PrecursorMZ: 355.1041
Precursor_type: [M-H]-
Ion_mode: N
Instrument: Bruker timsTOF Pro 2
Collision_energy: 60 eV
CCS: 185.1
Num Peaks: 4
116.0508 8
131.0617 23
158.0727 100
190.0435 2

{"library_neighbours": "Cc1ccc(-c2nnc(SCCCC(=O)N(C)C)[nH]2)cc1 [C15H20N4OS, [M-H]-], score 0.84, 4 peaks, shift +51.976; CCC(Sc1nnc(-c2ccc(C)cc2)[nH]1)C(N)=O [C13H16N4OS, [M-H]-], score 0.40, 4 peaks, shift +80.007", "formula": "C18H17FN4OS", "fragments": "158.0727 C9H8N3-, 116.0508 C8H6N-", "smiles": "Cc1ccccc1-n1cnnc1SCCC(=O)Nc1ccccc1F"}
